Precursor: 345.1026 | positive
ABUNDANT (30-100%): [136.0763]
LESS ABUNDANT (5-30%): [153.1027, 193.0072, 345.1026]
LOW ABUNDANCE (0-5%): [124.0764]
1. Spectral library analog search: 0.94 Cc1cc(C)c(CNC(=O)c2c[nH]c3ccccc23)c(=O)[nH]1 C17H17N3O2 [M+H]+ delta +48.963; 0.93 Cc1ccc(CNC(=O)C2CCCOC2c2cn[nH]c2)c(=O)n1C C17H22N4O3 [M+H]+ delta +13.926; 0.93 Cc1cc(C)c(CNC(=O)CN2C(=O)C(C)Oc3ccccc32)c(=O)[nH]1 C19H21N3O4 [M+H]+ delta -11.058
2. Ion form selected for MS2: [M+H]+
3. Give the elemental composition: C16H16N4O3S
4. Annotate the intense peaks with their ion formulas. 193.0072 C8H5N2O2S+, 153.1027 C8H13N2O+, 136.0763 C8H10NO+, 124.0764 C7H10NO+
5. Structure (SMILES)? Cc1cc(C)c(CNC(=O)Cn2cnc3sccc3c2=O)c(=O)[nH]1
6. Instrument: Bruker timsTOF Pro 2
7. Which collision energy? 20 eV
8. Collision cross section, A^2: 179.1
